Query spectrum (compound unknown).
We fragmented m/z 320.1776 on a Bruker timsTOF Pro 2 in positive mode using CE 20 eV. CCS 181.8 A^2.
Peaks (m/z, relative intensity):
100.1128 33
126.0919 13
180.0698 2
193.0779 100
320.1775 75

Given [M+H]+, one obtains M = 320.1776 - 1.0073 = 319.1703 Da.
Taking C17H22FN3O2 from the 23 candidates at 10 ppm (+2.3 ppm error, RDBE 8).
Consistent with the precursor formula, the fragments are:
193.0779 C10H10FN2O+, loss of C7H13NO
126.0919 C7H12NO+, loss of C10H11FN2O
100.1128 C6H14N+, loss of C11H9FN2O2
Substructure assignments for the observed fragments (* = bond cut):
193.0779 *CNc1cc2c(cc1F)NC(=O)CC2
126.0919 *C(=O)N1CCCCCC1
100.1128 *N1CCCCCC1
The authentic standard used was 6-{[2-(azepan-1-yl)-2-oxoethyl]amino}-7-fluoro-1,2,3,4-tetrahydroquinolin-2-one, C17H22FN3O2, SMILES c1c(F)c(NCC(=O)N2CCCCCC2)cc2c1NC(=O)CC2.
